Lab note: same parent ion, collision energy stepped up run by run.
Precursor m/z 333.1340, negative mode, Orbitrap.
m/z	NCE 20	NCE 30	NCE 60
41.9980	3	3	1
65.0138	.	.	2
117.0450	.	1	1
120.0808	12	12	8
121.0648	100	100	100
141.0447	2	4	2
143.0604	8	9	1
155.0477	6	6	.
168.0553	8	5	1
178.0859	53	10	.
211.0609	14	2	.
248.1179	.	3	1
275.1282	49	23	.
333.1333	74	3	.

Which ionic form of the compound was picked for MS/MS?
[M-H]-
Molecular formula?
C19H18N4O2
SMILES:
Cc1cc(C)cc(OCC(=O)NN=Cc2cnc3ccccc3n2)c1
